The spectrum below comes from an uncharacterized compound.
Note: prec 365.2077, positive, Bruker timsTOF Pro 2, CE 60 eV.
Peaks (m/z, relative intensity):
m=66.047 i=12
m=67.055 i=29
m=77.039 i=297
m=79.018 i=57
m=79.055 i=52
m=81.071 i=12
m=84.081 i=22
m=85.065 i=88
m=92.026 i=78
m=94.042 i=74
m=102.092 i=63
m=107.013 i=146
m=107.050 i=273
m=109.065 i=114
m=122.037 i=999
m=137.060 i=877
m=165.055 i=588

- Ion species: [M+H]+
- Predicted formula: C19H28N2O5
- Report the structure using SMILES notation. COc1cc(OC)cc(C(=O)NC(C(=O)NCC2CCCO2)C(C)C)c1
